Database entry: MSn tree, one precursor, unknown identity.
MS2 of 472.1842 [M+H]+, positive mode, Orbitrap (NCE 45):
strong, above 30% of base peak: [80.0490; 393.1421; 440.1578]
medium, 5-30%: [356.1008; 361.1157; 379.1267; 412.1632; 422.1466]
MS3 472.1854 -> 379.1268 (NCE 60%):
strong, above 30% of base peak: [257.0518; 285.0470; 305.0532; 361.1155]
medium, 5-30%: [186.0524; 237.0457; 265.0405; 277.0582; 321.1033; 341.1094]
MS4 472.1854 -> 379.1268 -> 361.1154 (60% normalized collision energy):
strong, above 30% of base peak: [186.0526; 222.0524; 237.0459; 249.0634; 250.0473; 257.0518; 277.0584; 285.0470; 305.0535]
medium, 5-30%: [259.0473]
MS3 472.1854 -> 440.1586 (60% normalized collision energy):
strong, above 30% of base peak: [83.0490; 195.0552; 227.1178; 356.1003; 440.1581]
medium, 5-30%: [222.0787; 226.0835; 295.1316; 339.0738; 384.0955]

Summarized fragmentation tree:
C25H25F3N3O3+ -(C6H7N)-> C19H18F3N2O3+ -(H2O)-> C19H16F3N2O2+
C25H25F3N3O3+ -(CH4O)-> C24H21F3N3O2+
FORMULA: C25H24F3N3O3
SMILES: COC(=O)C1=C(N)N(c2cccc(C(F)(F)F)c2)C2=C(C(=O)CC(C)(C)C2)C1c1cccnc1
